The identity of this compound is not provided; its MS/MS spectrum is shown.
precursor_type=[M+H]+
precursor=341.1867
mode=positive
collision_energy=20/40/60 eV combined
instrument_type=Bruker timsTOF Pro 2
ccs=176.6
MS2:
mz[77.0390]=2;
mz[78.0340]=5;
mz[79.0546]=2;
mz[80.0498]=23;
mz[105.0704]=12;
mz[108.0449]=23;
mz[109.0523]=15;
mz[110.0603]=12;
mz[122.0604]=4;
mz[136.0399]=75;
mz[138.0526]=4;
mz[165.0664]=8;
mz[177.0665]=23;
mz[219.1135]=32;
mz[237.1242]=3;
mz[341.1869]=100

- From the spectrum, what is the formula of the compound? C20H24N2O3
- Predicted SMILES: Cn1ccc(C(=O)N2CCC(OCCc3ccccc3)CC2)cc1=O
